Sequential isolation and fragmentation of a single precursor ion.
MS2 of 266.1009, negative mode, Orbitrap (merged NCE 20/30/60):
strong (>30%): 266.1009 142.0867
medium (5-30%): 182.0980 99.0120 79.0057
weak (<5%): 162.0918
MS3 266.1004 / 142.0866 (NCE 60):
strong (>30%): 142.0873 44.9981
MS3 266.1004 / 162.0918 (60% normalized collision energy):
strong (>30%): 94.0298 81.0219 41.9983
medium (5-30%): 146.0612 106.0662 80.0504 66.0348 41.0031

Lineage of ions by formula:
C11H15F3NO3-, minus C4H3F3O gives C7H12NO2-
C11H15F3NO3-, minus CH3F3O2 gives C10H12NO-
{"adduct": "[M-H]-", "formula": "C11H16F3NO3", "smiles": "C(=O)(CCC(F)(F)F)N1CCCC(C)(C(=O)O)C1"}
